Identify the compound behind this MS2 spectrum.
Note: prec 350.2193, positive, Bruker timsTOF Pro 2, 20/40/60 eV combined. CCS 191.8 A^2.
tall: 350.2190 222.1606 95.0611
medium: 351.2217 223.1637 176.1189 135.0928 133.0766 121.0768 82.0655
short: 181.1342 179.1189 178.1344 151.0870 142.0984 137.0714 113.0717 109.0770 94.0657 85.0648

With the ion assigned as [M+H]+, the free molecule has mass 350.2193 - 1.0073 = 349.2120.
Formula: C17H27N5O3, +1.8 ppm, RDBE 7 (one of 19 candidates at 10 ppm).
Peak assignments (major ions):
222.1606 C12H20N3O+, loss of C5H8N2O2
176.1189 C10H14N3+, loss of C7H14N2O3
135.0928 C8H11N2+, loss of C9H17N3O3
133.0766 C8H9N2+, loss of C9H19N3O3
95.0611 C5H7N2+, loss of C12H21N3O3
Which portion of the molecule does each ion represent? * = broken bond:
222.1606 *CN1CC(COCC)C(c2cnn(C)c2)C1
176.1189 *CC1CN(C*)CC1c1cnn(C)c1
95.0611 *C(*)c1cnn(C)c1
Taken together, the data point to CCOCC1CN(CC(=O)N2CCNC(=O)C2)CC1c1cnn(C)c1 (C17H27N5O3).
